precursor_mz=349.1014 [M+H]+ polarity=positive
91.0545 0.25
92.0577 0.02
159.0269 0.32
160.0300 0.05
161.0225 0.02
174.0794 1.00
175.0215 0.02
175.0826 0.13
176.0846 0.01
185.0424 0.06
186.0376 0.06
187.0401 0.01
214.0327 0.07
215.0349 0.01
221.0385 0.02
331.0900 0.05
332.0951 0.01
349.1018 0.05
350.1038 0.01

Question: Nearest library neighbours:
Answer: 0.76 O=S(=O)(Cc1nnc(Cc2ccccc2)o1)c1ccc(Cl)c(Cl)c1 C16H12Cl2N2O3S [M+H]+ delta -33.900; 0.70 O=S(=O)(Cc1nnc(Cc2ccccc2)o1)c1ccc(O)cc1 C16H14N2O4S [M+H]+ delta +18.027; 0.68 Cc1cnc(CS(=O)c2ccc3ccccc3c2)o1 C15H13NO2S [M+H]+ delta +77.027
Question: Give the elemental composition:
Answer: C20H16N2O2S
Question: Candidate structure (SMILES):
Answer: O=S(Cc1nnc(Cc2ccccc2)o1)c1ccc2ccccc2c1
Question: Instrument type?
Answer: Bruker timsTOF Pro 2
Question: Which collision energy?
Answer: 20 eV
Question: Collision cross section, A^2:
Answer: 174.7
